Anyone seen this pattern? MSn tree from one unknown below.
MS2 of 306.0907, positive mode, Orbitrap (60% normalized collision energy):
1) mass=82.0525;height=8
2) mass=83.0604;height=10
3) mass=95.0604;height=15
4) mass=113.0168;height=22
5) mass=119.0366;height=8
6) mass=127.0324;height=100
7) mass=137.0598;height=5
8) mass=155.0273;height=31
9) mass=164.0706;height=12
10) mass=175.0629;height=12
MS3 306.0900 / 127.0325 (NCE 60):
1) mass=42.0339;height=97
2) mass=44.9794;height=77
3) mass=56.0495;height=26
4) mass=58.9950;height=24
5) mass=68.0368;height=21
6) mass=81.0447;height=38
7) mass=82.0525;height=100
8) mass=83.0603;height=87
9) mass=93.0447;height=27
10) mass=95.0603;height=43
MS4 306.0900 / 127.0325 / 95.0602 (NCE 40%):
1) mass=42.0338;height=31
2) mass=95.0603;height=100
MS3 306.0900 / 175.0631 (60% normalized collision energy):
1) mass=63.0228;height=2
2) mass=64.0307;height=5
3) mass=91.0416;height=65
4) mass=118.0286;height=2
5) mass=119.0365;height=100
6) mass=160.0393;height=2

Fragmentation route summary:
C14H16N3O3S+, minus C9H9NO3 gives C5H7N2S+, minus S gives C5H7N2+
C14H16N3O3S+, minus C4H7N2OS gives C10H9NO2+
Adduct: [M+H]+
Formula: C14H15N3O3S
Smiles: Cn1ccnc1SCC(=O)Nc1ccc2c(c1)OCCO2
